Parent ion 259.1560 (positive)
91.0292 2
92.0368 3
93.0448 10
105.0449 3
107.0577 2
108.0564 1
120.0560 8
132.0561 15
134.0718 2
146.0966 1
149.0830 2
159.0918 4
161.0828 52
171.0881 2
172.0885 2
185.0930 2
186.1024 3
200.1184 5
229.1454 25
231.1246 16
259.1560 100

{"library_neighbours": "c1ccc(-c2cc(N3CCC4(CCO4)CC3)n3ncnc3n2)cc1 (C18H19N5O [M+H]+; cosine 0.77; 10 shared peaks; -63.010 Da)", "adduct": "[M+H]+", "candidate_formulas": "C14H18N4O (+2.6 ppm), C12H23N2O2P (-3.8 ppm), C8H20F2N4O3 (-6.3 ppm), C9H18F4N4 (+7.6 ppm); 10 CHNOPSFCl formulas within 10 ppm", "formula": "C14H18N4O", "neutral_losses": "C2H4 (ethylene) to 231.1246; CH2O (formaldehyde) to 229.1454", "smiles": "Cc1nc(N2CCC3(CCO3)CC2)c2cc[nH]c2n1", "instrument": "Bruker timsTOF Pro 2", "collision_energy": "stepped 20/40/60 eV", "ccs": "160.0"}
